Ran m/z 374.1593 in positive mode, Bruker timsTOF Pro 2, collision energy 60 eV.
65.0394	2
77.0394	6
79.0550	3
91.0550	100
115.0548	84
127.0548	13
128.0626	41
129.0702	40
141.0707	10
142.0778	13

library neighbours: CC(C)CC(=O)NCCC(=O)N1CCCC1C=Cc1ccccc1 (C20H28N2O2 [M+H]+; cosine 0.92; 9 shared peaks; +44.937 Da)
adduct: [M+H]+
candidate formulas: C19H18F3N5 (+1.6 ppm), C21H21F2NO3 (+8.2 ppm), C17H20FN7S (+9.5 ppm); 80 CHNOPSFCl formulas within 10 ppm
formula: C19H18F3N5
fragments: 129.0702 C10H9+; 115.0548 C9H7+; 91.0550 C7H7+
smiles: Cc1cc(N2CCCC2C=Cc2ccccc2)n2nc(C(F)(F)F)nc2n1
name: 1-[5-methyl-2-(trifluoromethyl)-[1,2,4]triazolo[1,5-a]pyrimidin-7-yl]-2-(2-phenylethenyl)pyrrolidine
